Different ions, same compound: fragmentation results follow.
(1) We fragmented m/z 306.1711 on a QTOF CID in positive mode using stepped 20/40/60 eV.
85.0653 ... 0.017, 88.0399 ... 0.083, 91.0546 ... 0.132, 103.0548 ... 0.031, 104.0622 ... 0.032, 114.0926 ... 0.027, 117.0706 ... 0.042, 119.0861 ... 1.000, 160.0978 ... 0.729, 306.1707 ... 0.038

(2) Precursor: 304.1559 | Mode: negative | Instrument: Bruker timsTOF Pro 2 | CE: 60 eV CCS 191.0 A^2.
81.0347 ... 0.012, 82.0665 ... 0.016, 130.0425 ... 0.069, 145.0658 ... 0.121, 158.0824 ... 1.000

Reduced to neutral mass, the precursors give 305.1638 from 306.1711 as [M+H]+; 305.1632 from 304.1559 as [M-H]-.
Question: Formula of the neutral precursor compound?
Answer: C17H23NO4
Question: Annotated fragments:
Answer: from the [M-H]- precursor, 158.0824 C7H12NO3-, 145.0658 C10H9O-, 130.0425 C9H6O-
Question: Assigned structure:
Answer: Cc1ccc(C)c(CC(=O)N(CC(=O)O)C2CCOCC2)c1
